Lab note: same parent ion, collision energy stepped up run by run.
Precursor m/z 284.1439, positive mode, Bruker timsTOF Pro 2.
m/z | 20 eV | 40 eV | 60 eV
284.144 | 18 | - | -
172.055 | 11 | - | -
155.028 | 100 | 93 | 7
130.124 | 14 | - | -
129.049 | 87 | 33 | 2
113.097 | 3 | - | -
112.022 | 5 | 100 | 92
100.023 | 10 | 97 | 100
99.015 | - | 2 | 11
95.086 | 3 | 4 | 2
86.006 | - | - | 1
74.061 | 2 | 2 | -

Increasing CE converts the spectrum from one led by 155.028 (C6H7N2OS+) to one led by 100.023 (C4H6NS+).
What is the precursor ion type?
[M+H]+
Molecular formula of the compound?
C13H21N3O2S
What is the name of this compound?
1-(2,2-dimethyloxan-4-yl)-3-[2-(1,3-thiazol-2-yl)ethyl]urea
Give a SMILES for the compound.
CC1(C)CC(NC(=O)NCCc2nccs2)CCO1
